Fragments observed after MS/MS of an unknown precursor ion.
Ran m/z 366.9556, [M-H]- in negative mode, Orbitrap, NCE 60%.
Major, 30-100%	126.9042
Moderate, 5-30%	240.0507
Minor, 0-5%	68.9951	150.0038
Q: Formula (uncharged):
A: C11H8F3IN2O
Q: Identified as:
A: 1-(4-iodo-2-methylphenyl)-3-(trifluoromethyl)-1H-pyrazol-5-ol
Q: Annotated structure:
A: Cc1cc(I)ccc1-n1[nH]c(C(F)(F)F)cc1=O
